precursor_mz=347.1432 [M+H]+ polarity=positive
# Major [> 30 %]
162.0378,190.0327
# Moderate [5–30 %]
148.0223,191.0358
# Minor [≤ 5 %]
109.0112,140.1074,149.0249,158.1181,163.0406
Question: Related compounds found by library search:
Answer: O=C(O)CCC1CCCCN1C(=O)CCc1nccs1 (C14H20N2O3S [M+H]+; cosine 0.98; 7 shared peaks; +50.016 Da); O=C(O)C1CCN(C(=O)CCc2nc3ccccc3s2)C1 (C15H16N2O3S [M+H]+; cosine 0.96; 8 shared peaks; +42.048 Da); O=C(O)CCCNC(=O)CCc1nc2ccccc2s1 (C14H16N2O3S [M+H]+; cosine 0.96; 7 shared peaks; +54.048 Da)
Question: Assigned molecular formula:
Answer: C18H22N2O3S
Question: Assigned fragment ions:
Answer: 190.0327 C10H8NOS+, 162.0378 C9H8NS+, 148.0223 C8H6NS+
Question: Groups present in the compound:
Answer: carboxylic acid, amide, benzene ring, piperidine, thiazole
Question: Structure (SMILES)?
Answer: O=C(O)CCC1CCCCN1C(=O)CCc1nc2ccccc2s1
Question: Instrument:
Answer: Bruker timsTOF Pro 2
Question: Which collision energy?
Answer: 40 eV
Question: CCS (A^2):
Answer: 179.0
